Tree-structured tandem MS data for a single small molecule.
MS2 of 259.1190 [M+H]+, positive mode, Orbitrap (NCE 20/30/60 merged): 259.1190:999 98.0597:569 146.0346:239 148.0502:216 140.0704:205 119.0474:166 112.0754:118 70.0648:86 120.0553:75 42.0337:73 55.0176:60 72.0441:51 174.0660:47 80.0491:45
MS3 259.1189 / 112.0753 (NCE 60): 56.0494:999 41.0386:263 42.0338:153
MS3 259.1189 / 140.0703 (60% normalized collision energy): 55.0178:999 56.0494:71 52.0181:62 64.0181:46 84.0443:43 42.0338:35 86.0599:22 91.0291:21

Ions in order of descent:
C13H15N4O2+, minus C7H5N3O gives C6H10NO+
C13H15N4O2+, minus C6H5N3 gives C7H10NO2+
Suggest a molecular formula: C13H14N4O2. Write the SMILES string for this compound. O=C(c1cnn2ccncc12)N1CCOCC12CC2.
